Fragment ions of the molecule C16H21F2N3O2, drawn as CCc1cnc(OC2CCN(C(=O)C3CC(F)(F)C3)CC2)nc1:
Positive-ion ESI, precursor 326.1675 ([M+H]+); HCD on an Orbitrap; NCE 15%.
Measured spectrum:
326.167 227 C16H22F2N3O2+
202.104 498 C10H14F2NO+
200.088 53 C10H12F2NO+
182.098 85 C10H13FNO+
125.071 999 C6H9N2O+
84.080 169 C5H10N+
